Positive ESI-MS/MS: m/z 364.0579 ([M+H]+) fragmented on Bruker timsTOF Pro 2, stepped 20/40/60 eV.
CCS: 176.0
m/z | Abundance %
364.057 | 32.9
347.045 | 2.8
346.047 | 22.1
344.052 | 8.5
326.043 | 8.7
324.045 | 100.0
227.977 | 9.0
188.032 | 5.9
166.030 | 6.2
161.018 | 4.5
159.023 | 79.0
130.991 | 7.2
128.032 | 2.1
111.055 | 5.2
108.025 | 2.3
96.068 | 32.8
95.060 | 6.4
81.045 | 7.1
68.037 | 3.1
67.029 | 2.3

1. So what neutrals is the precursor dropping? H2O (water) to 346.047, FH (hydrogen fluoride) to 344.052
2. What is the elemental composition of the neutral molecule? C13H12F3N3O4S
3. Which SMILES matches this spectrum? CCn1cc(S(=O)(=O)Nc2ccc(C(=O)O)c(C(F)(F)F)c2)cn1
